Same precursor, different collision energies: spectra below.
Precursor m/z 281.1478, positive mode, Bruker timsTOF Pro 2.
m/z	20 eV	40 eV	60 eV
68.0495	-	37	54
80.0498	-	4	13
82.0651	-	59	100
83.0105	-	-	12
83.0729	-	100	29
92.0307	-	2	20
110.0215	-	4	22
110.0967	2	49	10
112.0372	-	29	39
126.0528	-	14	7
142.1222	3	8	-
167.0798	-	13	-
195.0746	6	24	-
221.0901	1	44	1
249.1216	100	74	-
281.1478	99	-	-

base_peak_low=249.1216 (C11H16F3N2O+); base_peak_high=82.0651 (C5H8N+)
{"adduct": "[M+H]+", "fragments": "249.1216 C11H16F3N2O+, 221.0901 C9H12F3N2O+, 195.0746 C7H10F3N2O+, 167.0798 C6H10F3N2+, 126.0528 C4H7F3N+, 112.0372 C3H5F3N+, 110.0967 C7H12N+, 110.0215 C3H3F3N+", "formula": "C12H19F3N2O2", "smiles": "COC1CCCN(C2CCN(CC(F)(F)F)C2=O)C1"}
